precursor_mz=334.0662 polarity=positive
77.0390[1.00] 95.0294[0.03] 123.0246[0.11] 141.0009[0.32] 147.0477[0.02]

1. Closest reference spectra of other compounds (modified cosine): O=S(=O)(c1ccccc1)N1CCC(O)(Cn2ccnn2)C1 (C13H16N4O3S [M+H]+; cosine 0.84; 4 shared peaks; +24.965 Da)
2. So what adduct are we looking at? [M+H]+
3. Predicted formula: C15H12FN3O3S
4. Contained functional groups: sulfonamide, benzene ring, aryl fluoride
5. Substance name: N-{[5-(3-fluorophenyl)-1,2,4-oxadiazol-3-yl]methyl}benzenesulfonamide
6. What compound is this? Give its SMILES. O=S(=O)(NCc1noc(-c2cccc(F)c2)n1)c1ccccc1
7. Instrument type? Bruker timsTOF Pro 2
8. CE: 40 eV
9. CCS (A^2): 171.4
